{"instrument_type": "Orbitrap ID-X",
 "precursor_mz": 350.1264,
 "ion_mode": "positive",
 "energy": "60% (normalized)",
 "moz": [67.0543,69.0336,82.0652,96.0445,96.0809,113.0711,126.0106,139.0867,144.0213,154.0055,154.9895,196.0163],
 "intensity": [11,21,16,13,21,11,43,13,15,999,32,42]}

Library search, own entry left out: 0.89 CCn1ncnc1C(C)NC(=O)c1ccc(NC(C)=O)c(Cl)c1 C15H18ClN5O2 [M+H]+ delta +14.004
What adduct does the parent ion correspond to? [M+H]+
Formula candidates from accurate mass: C17H20ClN3O3 (-0.6 ppm), C9H24ClN5O5S (+1.3 ppm), C12H21Cl2N7O (+1.9 ppm); 34 CHNOPSFCl formulas within 5 ppm
Formula: C17H20ClN3O3
Deduce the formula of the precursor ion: C17H21ClN3O3+
Which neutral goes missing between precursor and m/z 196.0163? C8H14N2O
Compute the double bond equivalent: 9
Which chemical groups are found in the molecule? amide, lactam, benzene ring, piperidine, aryl chloride
Candidate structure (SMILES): CC(=O)Nc1ccc(C(=O)N2CCC3(CC2)CNC(=O)C3)cc1Cl
